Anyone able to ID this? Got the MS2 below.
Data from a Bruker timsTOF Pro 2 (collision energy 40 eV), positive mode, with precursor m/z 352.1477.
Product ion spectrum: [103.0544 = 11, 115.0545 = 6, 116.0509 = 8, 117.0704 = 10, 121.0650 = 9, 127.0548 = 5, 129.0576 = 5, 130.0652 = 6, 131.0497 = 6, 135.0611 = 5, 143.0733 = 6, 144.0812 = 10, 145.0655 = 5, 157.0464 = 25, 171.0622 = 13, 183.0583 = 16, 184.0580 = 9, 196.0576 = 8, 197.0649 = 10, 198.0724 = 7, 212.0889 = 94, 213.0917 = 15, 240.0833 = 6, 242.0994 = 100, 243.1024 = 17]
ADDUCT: [M+H]+
FORMULA: C17H19F2N3O3
GROUPS: tertiary amine; benzene ring; morpholine
SMILES: FC(F)Oc1cccc(C2CN(Cc3noc(C4CC4)n3)CCO2)c1
